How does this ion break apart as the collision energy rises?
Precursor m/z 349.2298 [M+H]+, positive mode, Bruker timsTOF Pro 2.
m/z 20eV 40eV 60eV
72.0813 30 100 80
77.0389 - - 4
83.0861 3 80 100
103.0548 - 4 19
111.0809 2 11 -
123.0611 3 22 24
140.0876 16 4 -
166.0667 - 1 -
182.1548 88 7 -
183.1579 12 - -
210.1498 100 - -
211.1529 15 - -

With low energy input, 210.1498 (C12H20NO2+) is the prominent product ion; with high energy input, 83.0861 (C6H11+) is.
1. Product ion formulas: 210.1498 C12H20NO2+, 182.1548 C11H20NO+, 140.0876 C8H11FN+, 123.0611 C8H8F+, 111.0809 C7H11O+, 103.0548 C8H7+, 83.0861 C6H11+, 72.0813 C4H10N+
2. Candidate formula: C20H29FN2O2
3. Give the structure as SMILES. CC(C)C(NC(=O)C1CCCCC1)C(=O)NCCc1cccc(F)c1
